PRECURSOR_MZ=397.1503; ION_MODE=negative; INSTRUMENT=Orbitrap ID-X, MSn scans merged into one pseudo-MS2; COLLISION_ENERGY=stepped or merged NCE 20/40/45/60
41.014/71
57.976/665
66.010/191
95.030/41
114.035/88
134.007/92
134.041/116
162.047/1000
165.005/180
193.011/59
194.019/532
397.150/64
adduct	[M-H]-
neutral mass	398.1577
formula	C21H23FN4OS
precursor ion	C21H22FN4OS-
smiles	CC(CCc1ccccc1)NC(=O)C(C)Sc1n[nH]c(-c2ccccc2F)n1
